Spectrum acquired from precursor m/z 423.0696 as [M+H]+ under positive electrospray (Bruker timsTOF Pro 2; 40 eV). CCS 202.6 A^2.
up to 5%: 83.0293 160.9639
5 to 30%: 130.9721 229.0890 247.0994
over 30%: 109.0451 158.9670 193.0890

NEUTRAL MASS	422.0616
PRECURSOR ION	C18H17ClFN4O3S+
FRAGMENTS	158.9670 C6H4ClOS+, 130.9721 C5H4ClS+, 109.0451 C7H6F+
DIAGNOSTIC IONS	109.0451 = fluorobenzyl
FORMULA	C18H16ClFN4O3S
RDBE	12
GROUPS	amide; benzene ring; aryl fluoride; aryl chloride
SMILES	O=C(CCS(=O)(=O)c1ccc(Cl)cc1)Nc1ncn(Cc2cccc(F)c2)n1
